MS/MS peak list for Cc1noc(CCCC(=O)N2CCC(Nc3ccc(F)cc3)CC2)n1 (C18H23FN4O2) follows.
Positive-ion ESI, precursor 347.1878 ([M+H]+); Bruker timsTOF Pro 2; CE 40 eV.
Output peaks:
above 30% of base peak | 153.0663 [C7H9N2O2+]
5-30% | 84.0817 [C5H10N+] 125.0714 [C6H9N2O+]
below 5% | 69.0345 [C4H5O+] 82.0662 [C5H8N+] 83.0248 96.0447 [C5H6NO+] 97.0286 97.0765 [C5H9N2+]
CCS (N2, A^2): 184.8
